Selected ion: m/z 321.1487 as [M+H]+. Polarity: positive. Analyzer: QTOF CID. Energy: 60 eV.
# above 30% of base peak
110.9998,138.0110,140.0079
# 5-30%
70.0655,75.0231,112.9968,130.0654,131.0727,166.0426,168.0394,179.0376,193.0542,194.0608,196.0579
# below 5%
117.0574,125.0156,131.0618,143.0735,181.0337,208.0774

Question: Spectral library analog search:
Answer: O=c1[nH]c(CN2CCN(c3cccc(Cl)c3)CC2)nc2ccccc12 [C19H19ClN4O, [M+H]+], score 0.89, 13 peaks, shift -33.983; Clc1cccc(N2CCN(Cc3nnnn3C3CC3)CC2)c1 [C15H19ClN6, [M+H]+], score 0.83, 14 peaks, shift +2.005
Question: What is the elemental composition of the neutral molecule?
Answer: C16H21ClN4O
Question: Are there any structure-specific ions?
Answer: 125.0156 = chlorobenzyl
Question: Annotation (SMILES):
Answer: CC(C)c1nnc(CN2CCN(c3cccc(Cl)c3)CC2)o1
